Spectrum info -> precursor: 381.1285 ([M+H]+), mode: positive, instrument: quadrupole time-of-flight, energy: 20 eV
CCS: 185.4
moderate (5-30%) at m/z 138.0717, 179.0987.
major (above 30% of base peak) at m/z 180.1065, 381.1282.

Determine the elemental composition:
C18H21FN2O4S
Assigned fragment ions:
179.0987 C10H12FN2+, 138.0717 C8H9FN+
Structure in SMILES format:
COc1ccc(OC)c(S(=O)(=O)N2CCN(c3ccc(F)cc3)CC2)c1
